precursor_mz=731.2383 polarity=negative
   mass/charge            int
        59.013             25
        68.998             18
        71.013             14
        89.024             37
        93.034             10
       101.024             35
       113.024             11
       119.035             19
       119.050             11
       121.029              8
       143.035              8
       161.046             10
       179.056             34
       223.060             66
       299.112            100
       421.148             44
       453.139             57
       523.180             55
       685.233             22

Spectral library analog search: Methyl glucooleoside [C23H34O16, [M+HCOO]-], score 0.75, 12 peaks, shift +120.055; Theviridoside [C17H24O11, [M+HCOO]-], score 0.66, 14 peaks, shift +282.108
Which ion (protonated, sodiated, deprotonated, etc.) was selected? [M+HCOO]-
Formula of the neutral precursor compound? C31H42O17
Class-specific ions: 59.013 = acetate or sugar cross-ring ion
Biosynthetic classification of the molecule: Terpenoids / Monoterpenoids / Secoiridoid monoterpenoids
Putative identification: Nuezhenide
Proposed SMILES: C(=O)(OC)C1=COC(OC2OC(CO)C(O)C(O)C2O)C(=CC)C1CC(=O)OCC1OC(OCCc2ccc(O)cc2)C(O)C(O)C1O
Which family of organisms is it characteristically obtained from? Oleaceae
MS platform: Orbitrap ID-X
Energy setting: stepped or merged NCE 15/20/60
